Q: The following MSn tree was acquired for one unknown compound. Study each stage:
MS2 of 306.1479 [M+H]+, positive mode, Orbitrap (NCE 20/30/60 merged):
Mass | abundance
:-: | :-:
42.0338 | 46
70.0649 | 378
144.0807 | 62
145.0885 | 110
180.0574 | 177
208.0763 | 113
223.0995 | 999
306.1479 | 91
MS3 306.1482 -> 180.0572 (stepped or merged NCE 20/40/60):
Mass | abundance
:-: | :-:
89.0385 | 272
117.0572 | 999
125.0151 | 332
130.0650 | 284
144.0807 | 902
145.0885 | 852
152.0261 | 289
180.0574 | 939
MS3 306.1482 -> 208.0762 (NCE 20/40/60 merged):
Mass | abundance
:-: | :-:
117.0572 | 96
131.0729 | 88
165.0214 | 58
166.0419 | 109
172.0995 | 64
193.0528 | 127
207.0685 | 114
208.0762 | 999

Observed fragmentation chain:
C15H21ClN5+ -(C5H10N4)-> C10H11ClN+
C15H21ClN5+ -(C4H8N3)-> C11H13ClN2+
1. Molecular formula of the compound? C15H20ClN5
2. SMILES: Cc1ccc(Cl)cc1N1CCN(Cc2nncn2C)CC1
